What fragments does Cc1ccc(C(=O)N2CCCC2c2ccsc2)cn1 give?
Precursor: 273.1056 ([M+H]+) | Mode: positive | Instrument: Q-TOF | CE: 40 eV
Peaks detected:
[122.061, 1000] [93.058, 457] [152.053, 363] [94.065, 330] [120.045, 305] [92.050, 233] [137.042, 111] [97.011, 90]
CCS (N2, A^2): 161.3
